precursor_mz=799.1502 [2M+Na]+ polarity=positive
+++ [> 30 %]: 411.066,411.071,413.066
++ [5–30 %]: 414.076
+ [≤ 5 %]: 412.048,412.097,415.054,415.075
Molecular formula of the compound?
C19H21BrN2O2
Which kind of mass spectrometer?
Bruker timsTOF Pro 2
CE:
40 eV
Collision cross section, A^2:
265.8
